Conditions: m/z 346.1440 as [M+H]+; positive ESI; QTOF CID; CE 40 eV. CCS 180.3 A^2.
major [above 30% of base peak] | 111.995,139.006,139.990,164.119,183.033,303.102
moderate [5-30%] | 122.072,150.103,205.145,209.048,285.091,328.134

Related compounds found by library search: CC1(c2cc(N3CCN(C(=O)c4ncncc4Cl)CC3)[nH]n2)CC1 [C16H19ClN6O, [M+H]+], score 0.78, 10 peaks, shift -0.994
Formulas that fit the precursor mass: C13H28ClNO5S (-2.7 ppm), C17H20ClN5O (+3.1 ppm), C13H26F2NO3PS (+8.2 ppm); 65 CHNOPSFCl formulas within 10 ppm
Formula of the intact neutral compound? C17H20ClN5O
m/z 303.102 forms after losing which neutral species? C2H5N
How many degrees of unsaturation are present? 10
Identify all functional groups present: amide, pyridine, piperazine, pyrazole, aryl chloride
Which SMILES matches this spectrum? CC1(c2cc(N3CCN(C(=O)c4ccc(Cl)cn4)CC3)[nH]n2)CC1
Known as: 1-(5-chloropyridine-2-carbonyl)-4-[3-(1-methylcyclopropyl)-1H-pyrazol-5-yl]piperazine
